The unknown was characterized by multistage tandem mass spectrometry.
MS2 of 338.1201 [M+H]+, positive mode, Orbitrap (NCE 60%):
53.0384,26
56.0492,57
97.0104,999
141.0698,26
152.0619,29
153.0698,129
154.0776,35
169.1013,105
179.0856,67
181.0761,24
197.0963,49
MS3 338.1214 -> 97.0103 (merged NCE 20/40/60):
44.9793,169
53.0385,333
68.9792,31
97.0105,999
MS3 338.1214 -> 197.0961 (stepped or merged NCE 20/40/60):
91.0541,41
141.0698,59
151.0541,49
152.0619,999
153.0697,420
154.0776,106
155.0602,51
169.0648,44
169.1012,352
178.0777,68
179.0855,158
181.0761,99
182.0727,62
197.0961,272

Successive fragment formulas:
C20H20NO2S+ -(C15H15NO2)-> C5H5S+
C20H20NO2S+ -(C6H7NOS)-> C14H13O+
- Give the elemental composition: C20H19NO2S
- SMILES: CC(Oc1ccc(-c2ccccc2)cc1)C(=O)NCc1cccs1
